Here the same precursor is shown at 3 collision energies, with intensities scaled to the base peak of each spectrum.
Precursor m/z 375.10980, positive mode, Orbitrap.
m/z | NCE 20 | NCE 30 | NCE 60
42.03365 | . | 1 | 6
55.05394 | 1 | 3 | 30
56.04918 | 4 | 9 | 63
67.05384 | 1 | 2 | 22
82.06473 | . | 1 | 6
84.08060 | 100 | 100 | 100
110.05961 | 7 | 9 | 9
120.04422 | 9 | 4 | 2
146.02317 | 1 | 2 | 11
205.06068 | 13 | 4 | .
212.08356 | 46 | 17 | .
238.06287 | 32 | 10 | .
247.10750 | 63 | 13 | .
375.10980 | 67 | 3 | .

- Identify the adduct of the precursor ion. [M+H]+
- Write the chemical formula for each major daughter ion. 247.10750 C13H15N2O3+; 238.06287 C12H13ClNO2+; 212.08356 C11H15ClNO+; 205.06068 C10H9N2O3+; 146.02317 C8H4NO2+; 84.08060 C5H10N+; 67.05384 C5H7+; 56.04918 C3H6N+
- Neutral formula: C19H19ClN2O4
- Proposed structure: O=C(O)c1cccc(NC(=O)N2CCC(Oc3ccccc3Cl)CC2)c1
